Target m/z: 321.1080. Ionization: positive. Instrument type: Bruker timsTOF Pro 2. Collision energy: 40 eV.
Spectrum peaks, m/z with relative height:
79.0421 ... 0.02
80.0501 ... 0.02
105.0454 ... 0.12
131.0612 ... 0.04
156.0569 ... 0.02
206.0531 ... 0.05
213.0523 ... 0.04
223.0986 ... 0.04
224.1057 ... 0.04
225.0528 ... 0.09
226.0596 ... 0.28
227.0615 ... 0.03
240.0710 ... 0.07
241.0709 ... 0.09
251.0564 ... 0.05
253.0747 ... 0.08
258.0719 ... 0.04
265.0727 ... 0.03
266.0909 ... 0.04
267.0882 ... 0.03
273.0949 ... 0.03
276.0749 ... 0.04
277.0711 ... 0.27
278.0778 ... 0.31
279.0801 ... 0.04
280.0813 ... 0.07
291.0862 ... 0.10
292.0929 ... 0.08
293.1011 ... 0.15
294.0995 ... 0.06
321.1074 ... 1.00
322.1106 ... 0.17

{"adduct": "[M+H]+", "formula": "C14H11F3N6", "smiles": "Cc1n[nH]cc1Nc1cc(C(F)(F)F)nc(-c2ccncc2)n1"}
